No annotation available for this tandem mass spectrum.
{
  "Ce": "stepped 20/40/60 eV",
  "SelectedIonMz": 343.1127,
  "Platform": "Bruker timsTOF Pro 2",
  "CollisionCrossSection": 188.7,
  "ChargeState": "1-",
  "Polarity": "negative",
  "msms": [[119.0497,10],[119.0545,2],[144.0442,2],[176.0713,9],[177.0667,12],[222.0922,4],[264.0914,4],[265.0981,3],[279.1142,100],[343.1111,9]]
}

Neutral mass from [M-H]-: 343.1127 + 1.0073 = 344.1200 Da.
Mass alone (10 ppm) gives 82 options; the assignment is C18H20N2O3S, error +1.5 ppm, RDBE 10.
How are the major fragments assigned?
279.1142 C17H15N2O2-, loss of CH4OS
265.0981 C16H13N2O2-, loss of C2H6OS
264.0914 C16H12N2O2-, loss of C2H7OS
222.0922 C15H12NO-, loss of C3H7NO2S
177.0667 C9H9N2O2-, loss of C9H10OS
176.0713 C10H10NO2-, loss of C8H9NOS
119.0497 C8H7O-, loss of C10H12N2O2S
Likely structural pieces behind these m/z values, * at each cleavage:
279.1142 *CC(NC(=O)c1cccc(C(=O)NC)c1)c1ccccc1
265.0981 *C(NC(=O)c1cccc(C(=O)NC)c1)c1ccccc1
264.0914 *CC(NC(=O)c1cccc(C(=O)N*)c1)c1ccccc1
222.0922 *CC(NC(=O)c1cccc(*)c1)c1ccccc1
The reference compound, CNC(=O)c1cccc(C(=O)NC(CS(C)=O)c2ccccc2)c1, has the formula C18H20N2O3S.
